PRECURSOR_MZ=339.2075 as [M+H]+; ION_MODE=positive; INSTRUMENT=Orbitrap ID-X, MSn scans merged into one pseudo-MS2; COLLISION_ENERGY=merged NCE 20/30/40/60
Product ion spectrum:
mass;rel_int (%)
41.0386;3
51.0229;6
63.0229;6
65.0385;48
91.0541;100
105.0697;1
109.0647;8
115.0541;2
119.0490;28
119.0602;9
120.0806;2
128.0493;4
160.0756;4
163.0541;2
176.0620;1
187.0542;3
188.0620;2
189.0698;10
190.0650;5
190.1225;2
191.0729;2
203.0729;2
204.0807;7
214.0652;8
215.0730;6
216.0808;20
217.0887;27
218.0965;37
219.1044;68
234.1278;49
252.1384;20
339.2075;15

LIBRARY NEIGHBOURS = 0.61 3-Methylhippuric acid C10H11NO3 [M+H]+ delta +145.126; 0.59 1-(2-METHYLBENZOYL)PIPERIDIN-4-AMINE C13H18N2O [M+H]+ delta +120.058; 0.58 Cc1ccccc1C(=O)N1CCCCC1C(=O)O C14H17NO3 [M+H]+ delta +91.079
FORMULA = C21H26N2O2
FRAGMENTS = 234.1278 C17H16N+, 219.1044 C16H13N+, 218.0965 C16H12N+, 91.0541 C7H7+, 65.0385 C5H5+
DIAGNOSTIC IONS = 91.0541 = benzyl/tropylium
GROUPS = amide; tertiary amine; benzene ring; morpholine
SMILES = CC(C)c1ccccc1NC(=O)c1ccc(CN2CCOCC2)cc1
NAME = N-(2-isopropylphenyl)-4-(4-morpholinylmethyl)benzamide
